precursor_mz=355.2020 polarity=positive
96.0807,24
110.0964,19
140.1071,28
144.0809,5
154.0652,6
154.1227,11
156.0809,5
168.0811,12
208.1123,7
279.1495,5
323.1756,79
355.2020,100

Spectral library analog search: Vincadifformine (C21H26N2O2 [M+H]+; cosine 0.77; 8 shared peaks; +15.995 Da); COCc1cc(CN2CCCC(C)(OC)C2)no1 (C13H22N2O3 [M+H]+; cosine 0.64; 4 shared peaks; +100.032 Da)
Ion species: [M+H]+
What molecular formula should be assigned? C21H26N2O3
Q: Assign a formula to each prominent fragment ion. 323.1756 C20H23N2O2+, 140.1071 C8H14NO+, 96.0807 C6H10N+
NP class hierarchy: Alkaloids / Tryptophan alkaloids
Name: Minovincinine
Proposed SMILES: COC(=O)C1=C2Nc3ccccc3C23CCN2CCCC(C(C)O)(C1)C23
Which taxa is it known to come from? Vinca minor, Catharanthus trichophyllus, Amsonia elliptica, among others
Instrument: Orbitrap ID-X, MSn scans merged into one pseudo-MS2
Energy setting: stepped or merged NCE 20/40/45/60
